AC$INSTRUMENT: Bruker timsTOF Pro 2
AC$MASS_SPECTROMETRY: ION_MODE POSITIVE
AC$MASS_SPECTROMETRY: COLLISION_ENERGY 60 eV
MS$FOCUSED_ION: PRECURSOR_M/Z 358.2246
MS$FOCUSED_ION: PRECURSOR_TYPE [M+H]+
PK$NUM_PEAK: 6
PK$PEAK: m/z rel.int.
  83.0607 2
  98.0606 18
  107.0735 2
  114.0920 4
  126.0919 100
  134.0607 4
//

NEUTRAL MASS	357.2165
CANDIDATE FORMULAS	C14H30F3N5S (-0.2 ppm), C17H32N3O3P (-2.3 ppm), C19H27N5O2 (+2.4 ppm), C13H29F2N5O4 (-4.0 ppm), C14H28ClN9 (+4.8 ppm); 29 CHNOPSFCl formulas within 10 ppm
FORMULA	C19H27N5O2
FRAGMENTS	126.0919 C7H12NO+, 114.0920 C6H12NO+, 98.0606 C5H8NO+
SMILES	CCN1CCOC(CNC(=O)Cc2ccncc2C)C1c1nccn1C
